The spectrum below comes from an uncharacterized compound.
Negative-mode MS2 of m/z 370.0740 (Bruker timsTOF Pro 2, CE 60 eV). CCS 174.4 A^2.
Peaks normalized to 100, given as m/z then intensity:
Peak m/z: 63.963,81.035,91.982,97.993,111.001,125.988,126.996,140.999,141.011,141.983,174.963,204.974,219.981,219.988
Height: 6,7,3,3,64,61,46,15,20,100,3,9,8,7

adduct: [M-H]-
neutral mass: 371.0819
fragments: 204.974 C7H6ClO3S-, 141.011 C7H6ClO-, 126.996 C6H4ClO-, 111.001 C6H4Cl-, 63.963 O2S-
formula: C14H18ClN5O3S
smiles: COc1ccc(Cl)cc1S(=O)(=O)N1CCN(Cc2nc[nH]n2)CC1
